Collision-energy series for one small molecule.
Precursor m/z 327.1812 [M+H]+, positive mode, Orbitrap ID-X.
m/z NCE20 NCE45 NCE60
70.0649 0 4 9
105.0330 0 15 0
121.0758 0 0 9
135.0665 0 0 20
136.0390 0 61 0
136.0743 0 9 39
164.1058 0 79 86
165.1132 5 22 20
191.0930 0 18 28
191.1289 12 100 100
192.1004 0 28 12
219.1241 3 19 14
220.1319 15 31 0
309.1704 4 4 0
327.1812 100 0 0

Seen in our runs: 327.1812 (C18H23N4O2+) tops the low-energy scan, 191.1289 (C10H15N4+) tops the high-energy scan.
Q: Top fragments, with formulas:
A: 219.1241 C11H15N4O+; 192.1004 C9H12N4O+; 191.1289 C10H15N4+; 191.0930 C9H11N4O+; 165.1132 C8H13N4+; 164.1058 C8H12N4+; 136.0743 C6H8N4+; 135.0665 C6H7N4+
Q: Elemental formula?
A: C18H22N4O2
Q: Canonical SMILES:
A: Cc1cccc(OC(C)C(=O)Nc2cc(N3CCCC3)ncn2)c1
